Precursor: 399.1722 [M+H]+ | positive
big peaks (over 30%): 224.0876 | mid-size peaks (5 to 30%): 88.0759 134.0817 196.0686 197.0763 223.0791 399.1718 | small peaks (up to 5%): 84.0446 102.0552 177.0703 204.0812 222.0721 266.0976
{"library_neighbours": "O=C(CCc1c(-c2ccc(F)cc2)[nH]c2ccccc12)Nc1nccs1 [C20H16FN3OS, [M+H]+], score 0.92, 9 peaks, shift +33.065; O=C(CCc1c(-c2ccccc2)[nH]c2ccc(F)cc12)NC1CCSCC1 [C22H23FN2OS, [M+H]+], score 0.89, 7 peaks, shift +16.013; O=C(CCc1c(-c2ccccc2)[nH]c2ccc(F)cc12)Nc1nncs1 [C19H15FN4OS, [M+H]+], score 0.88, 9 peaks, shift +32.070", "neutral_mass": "398.1642", "formula": "C22H23FN2O4", "fragments": "224.0876 C15H11FN+, 134.0817 C5H12NO3+, 88.0759 C4H10NO+", "smiles": "COCC(C)(NC(=O)CCc1c(-c2ccc(F)cc2)[nH]c2ccccc12)C(=O)O", "instrument": "Bruker timsTOF Pro 2", "collision_energy": "20/40/60 eV combined", "ccs": "186.6"}
